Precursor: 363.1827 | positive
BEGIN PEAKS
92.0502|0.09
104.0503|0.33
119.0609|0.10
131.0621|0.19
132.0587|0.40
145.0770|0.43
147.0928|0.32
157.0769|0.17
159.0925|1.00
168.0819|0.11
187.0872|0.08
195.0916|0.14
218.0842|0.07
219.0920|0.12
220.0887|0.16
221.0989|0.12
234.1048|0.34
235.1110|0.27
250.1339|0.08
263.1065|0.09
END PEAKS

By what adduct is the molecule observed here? [M+H]+
Mass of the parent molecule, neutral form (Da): 362.1743
Assigned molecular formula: C21H22N4O2
Looking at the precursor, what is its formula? C21H23N4O2+
What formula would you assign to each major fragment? 234.1048 C15H12N3+, 159.0925 C10H11N2+, 157.0769 C10H9N2+, 147.0928 C9H11N2+, 145.0770 C9H9N2+, 132.0587 C9H8O+, 131.0621 C8H7N2+, 104.0503 C7H6N+
Note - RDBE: 13
Report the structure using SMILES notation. CCc1nc2ccccc2n1CC(=O)Nc1cccc(C(=O)NC2CC2)c1
Instrument: Bruker timsTOF Pro 2
Which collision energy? 60 eV
CCS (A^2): 186.9
